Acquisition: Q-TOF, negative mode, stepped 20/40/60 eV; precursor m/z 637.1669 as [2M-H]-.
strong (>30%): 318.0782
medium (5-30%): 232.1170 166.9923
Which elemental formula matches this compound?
C16H17NO4S
